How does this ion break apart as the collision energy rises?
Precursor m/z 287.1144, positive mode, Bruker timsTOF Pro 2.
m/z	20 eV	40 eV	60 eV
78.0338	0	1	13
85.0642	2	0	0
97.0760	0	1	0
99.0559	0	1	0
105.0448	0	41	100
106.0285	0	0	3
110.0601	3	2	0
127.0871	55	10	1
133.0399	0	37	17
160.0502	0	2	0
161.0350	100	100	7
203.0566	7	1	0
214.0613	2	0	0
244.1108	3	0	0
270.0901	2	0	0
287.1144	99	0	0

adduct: [M+H]+
fragments: 133.0399 C7H5N2O+, 127.0871 C6H11N2O+, 105.0448 C6H5N2+
formula: C14H14N4O3
smiles: O=c1[nH]c2cccc(-c3nc(C4CCCOC4)no3)c2[nH]1
